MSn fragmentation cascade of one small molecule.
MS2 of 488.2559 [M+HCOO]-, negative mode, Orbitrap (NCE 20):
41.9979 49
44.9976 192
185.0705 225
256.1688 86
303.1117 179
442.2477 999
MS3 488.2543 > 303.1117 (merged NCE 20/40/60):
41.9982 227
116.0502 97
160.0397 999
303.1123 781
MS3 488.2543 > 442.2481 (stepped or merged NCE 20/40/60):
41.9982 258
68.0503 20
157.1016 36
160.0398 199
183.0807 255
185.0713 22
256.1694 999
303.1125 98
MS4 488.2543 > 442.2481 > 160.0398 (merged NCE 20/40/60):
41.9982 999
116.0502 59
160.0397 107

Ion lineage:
C29H34N3O4- -(C10H19NO2)-> C19H15N2O2-
C29H34N3O4- -(CH2O2)-> C28H32N3O2- -(C19H26N2)-> C9H6NO2-
1. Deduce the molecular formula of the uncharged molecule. C28H33N3O2
2. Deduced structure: CCCCN1C(=O)c2ccccc2C(C(=O)NCCc2c[nH]c3ccccc23)C12CCCC2
3. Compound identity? EiM08-30567
